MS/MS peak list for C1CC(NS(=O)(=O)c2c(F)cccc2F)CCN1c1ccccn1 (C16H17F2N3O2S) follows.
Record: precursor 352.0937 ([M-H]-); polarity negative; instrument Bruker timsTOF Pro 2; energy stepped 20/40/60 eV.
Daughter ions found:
[
352.0944[100] "C16H16F2N3O2S-"
162.0718[40]
140.0483[3]
113.0210[33] "C6H3F2-"
109.0439[3]
93.0147[41] "C6H2F-"
]
Collision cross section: 180.4
